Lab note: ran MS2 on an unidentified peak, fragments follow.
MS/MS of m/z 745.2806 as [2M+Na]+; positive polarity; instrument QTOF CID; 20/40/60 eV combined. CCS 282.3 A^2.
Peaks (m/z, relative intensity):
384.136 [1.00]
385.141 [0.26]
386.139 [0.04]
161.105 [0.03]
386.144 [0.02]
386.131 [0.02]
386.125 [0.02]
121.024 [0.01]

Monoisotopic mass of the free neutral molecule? 361.1460
Give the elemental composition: C18H23N3O3S
What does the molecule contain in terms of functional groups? sulfonamide; benzene ring
Enter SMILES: O=S(=O)(Nc1nnc(CC2CCCCC2)o1)c1ccc2c(c1)CCC2
